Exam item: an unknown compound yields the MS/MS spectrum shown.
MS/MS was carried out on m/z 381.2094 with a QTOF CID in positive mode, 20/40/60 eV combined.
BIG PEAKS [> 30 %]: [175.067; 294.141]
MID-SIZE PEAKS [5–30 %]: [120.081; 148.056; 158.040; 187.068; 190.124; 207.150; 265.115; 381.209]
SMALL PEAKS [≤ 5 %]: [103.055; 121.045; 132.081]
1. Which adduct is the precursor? [M+H]+
2. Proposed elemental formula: C22H25FN4O
3. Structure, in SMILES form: c1(-c2n[nH]cc2CNCC(c2ccccc2)N2CCOCC2)ccc(F)cc1
